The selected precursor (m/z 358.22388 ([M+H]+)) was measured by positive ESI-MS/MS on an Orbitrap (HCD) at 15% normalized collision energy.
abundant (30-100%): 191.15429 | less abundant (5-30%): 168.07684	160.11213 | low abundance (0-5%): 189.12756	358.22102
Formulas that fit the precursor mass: C19H27N5O2 (+0.4 ppm), C11H29ClFN9O (-0.4 ppm), C19H35NOS2 (+1.7 ppm), C18H31NO6 (+4.1 ppm); 16 CHNOPSFCl formulas within 5 ppm
State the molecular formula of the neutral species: C19H27N5O2
Q: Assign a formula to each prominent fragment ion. 191.15429 C12H19N2+, 168.07684 C7H10N3O2+, 160.11213 C11H14N+
What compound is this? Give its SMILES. COCCn1ccc(NC(=O)N(C)C2CCCN(c3ccccc3)C2)n1
What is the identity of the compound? 3-[1-(2-methoxyethyl)-1H-pyrazol-3-yl]-1-methyl-1-(1-phenylpiperidin-3-yl)urea
